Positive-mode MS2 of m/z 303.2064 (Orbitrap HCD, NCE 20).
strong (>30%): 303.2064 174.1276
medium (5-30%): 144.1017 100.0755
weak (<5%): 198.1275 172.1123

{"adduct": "[M+H]+", "formula": "C18H26N2O2", "smiles": "Cc1ccc2c(c1)c(C)c(C)n2CC(O)CN1CCOCC1"}
